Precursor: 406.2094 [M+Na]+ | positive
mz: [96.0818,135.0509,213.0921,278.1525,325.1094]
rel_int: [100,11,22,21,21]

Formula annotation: C22H29N3O3. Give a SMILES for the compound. C(CCC(=O)N1CCC2CCC21c1nnc(C(C)C)o1)c1ccc(OC)cc1. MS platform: Bruker timsTOF Pro 2. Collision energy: 60 eV. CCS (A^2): 191.2.
